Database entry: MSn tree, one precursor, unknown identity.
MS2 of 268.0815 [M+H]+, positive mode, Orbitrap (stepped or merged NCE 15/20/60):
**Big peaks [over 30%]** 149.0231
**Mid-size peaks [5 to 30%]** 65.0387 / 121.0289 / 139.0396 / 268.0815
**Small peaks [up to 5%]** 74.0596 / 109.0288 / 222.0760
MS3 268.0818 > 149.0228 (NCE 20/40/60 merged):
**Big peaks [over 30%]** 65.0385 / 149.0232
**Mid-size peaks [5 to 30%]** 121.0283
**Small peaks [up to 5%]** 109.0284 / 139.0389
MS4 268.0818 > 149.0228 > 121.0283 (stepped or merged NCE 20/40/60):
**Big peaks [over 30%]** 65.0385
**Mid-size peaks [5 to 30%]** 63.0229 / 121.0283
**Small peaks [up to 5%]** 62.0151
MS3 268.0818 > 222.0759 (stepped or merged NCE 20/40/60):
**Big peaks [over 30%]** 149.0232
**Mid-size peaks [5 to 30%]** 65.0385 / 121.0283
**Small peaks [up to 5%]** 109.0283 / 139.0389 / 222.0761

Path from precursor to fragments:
C12H14NO6+ -(C4H9NO3)-> C8H5O3+ -(CO)-> C7H5O2+
C12H14NO6+ -(CH2O2)-> C11H12NO4+
Question: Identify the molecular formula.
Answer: C12H13NO6
Question: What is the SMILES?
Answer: O1COc2cc(C(=O)NCC(C)(O)C(=O)O)ccc21
